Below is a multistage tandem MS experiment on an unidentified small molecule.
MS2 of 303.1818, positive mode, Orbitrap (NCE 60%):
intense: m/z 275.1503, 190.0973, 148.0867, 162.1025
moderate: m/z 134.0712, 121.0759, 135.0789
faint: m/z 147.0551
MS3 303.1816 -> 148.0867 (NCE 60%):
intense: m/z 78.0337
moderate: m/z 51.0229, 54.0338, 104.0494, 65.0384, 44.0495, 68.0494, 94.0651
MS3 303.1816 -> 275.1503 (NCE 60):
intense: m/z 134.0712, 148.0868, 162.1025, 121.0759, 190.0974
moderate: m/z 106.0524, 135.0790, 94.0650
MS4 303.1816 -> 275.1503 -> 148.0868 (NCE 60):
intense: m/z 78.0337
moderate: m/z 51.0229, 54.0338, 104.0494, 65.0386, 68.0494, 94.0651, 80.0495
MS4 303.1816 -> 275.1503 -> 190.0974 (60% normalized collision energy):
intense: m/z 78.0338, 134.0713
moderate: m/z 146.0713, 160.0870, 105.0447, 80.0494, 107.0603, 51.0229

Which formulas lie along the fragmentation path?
C16H23N4O2+ -(C8H13NO2)-> C8H10N3+
C16H23N4O2+ -(C2H4)-> C14H19N4O2+ -(C6H9NO2)-> C8H10N3+
C16H23N4O2+ -(C2H4)-> C14H19N4O2+ -(C4H7NO)-> C10H12N3O+
What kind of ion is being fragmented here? [M+H]+
What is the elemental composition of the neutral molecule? C16H22N4O2
Which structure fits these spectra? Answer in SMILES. O=C(NC1CC1)C1CN(c2cc(C3CCC3)ncn2)CCO1
